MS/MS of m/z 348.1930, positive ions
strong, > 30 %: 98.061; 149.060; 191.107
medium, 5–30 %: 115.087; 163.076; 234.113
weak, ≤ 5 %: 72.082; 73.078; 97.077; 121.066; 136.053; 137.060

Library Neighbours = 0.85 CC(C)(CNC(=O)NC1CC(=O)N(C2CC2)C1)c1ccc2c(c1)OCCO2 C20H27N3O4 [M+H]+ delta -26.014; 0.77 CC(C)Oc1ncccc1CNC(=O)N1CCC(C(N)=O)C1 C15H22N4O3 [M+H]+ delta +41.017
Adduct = [M+H]+
Formula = C18H25N3O4
Fragments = 234.113 C13H16NO3+; 191.107 C12H15O2+; 163.076 C10H11O2+; 149.060 C9H9O2+; 137.060 C8H9O2+; 115.087 C5H11N2O+; 98.061 C5H8NO+
Smiles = C(NC(=O)NC1CC(=O)N(C)C1)C(C)(C)c1ccc2c(c1)OCCO2
Instrument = Bruker timsTOF Pro 2
Collision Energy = 40 eV
Ccs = 175.6
